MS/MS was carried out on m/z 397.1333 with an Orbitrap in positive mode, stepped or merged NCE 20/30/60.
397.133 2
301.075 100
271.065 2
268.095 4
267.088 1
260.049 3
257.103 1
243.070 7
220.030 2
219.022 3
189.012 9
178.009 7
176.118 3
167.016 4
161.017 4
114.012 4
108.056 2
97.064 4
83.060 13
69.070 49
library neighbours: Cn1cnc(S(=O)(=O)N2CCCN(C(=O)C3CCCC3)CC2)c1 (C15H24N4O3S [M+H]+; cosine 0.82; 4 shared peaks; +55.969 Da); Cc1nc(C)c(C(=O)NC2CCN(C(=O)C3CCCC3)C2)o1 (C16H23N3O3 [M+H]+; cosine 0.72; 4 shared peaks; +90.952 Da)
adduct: [M+H]+
formula: C20H20N4O3S
precursor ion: C20H21N4O3S+
smiles: Cc1cc(NC(=O)C2CCCC2)n(-c2nc(-c3ccc4c(c3)OCO4)cs2)n1
